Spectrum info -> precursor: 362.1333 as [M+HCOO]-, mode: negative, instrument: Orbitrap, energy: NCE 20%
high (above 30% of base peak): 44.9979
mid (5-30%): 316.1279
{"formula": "C14H18F3N3O2", "groups": "amide; pyrazole; trifluoromethyl", "smiles": "C1(CNC(=O)Cn2nc(C(F)(F)F)cc2C2CC2)CCCO1"}
